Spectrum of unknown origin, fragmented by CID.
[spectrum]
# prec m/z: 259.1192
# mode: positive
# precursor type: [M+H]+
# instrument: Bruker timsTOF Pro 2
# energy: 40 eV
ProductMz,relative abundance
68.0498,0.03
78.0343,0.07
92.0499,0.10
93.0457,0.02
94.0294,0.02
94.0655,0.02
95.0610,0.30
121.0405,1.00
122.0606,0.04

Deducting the [M+H]+ adduct from the precursor gives 259.1192 - 1.0073 = 258.1119 Da.
Of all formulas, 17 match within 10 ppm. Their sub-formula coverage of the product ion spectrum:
C13H14N4O2 +1.0 ppm, 100%
C10H15FN4O3 -3.5 ppm, 100%
C8H15ClN8 +4.3 ppm, 100%
Fragments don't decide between C13H14N4O2 and C8H15ClN8 here. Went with C13H14N4O2 (+1.0 ppm, RDBE 9).
Identify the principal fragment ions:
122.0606 C7H8NO+, loss of C6H7N3O
121.0405 C6H5N2O+, loss of C7H10N2O
95.0610 C5H7N2+, loss of C8H8N2O2
92.0499 C6H6N+, loss of C7H9N3O2
78.0343 C5H4N+, loss of C8H11N3O2
These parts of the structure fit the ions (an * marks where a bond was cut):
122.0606 *Cc1cccnc1OC
121.0405 *C(=O)Nc1cccnc1
95.0610 *Nc1cccnc1
92.0499 *Cc1cccnc1*
ID: COc1ncccc1CNC(=O)Nc1cccnc1  FORMULA: C13H14N4O2
